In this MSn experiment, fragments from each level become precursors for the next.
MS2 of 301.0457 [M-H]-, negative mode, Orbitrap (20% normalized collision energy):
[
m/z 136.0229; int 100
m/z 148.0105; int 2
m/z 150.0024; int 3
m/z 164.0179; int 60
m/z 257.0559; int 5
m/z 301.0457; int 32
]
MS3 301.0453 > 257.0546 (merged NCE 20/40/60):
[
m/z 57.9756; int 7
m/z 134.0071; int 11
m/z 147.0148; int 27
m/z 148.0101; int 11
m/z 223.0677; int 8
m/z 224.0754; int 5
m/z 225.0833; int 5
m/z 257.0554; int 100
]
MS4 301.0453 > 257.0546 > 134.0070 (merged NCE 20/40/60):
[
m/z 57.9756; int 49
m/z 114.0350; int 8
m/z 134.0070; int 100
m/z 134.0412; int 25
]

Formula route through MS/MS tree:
C15H10FN2O2S- -(CO2)-> C14H10FN2S- -(C7H6FN)-> C7H4NS-
What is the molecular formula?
C15H11FN2O2S
Inferred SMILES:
O=C(Cn1c(=O)sc2ccccc21)Nc1cccc(F)c1
